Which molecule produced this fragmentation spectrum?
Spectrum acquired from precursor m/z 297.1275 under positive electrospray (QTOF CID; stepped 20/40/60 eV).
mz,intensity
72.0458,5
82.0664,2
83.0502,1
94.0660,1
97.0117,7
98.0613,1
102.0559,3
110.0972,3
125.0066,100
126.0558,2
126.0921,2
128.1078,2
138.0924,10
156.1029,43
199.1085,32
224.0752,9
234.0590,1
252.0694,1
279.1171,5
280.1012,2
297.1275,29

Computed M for [M+H]+: 297.1275 - 1.0073 = 296.1202
Even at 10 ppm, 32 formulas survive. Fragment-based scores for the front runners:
C14H20N2O3S +2.6 ppm, 100%
C8H21N6O2PS +6.1 ppm, 100%
C9H18F2N6OS -9.7 ppm, 72%
Result: C14H20N2O3S (+2.6 ppm, RDBE 6). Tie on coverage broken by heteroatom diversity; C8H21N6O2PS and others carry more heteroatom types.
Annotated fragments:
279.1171 C14H19N2O2S+, loss of water (H2O)
224.0752 C11H14NO2S+, loss of C3H7NO
199.1085 C9H15N2O3+, loss of C5H6S
156.1029 C8H14NO2+, loss of C6H7NOS
138.0924 C8H12NO+, loss of C6H9NO2S
125.0066 C6H5OS+, loss of C8H16N2O2
102.0559 C4H8NO2+, loss of C10H13NOS
97.0117 C5H5S+, loss of C9H16N2O3
72.0458 C3H6NO+, loss of C11H15NO2S
Observed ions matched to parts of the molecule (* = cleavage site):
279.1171 *C(CCC(*)C(=O)N(C)C)CNC(=O)c1ccc(C)s1
224.0752 *C1CCC(CNC(=O)c2ccc(C)s2)O1
199.1085 *C(=O)NCC1CCC(C(=O)N(C)C)O1
156.1029 *CC1CCC(C(=O)N(C)C)O1
The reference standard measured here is N,N-dimethyl-5-{[(5-methylthiophen-2-yl)formamido]methyl}oxolane-2-carboxamide, C14H20N2O3S, Cc1ccc(C(=O)NCC2CCC(C(=O)N(C)C)O2)s1.
